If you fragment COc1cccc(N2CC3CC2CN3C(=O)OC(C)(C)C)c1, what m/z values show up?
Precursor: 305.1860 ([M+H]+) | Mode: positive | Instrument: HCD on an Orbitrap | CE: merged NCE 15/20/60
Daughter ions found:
major (> 30 %): 249.1228 [C13H17N2O3+]. moderate (5–30 %): 305.1855 [C17H25N2O3+] 205.1334 [C12H17N2O+] 188.1066 [C12H14NO+] 136.0753 [C8H10NO+] 82.0647 [C5H8N+] 80.0490 [C5H6N+]. minor (≤ 5 %): 186.0909 [C12H12NO+] 173.0832 [C11H11NO+] 162.0909 [C10H12NO+] 160.0752 [C10H10NO+] 147.0674 [C9H9NO+] 134.0596 [C8H8NO+] 123.0674 [C7H9NO+] 67.0413 [C4H5N+] 57.0697 [C4H9+] 56.0492 [C3H6N+] 55.0539 [C4H7+].
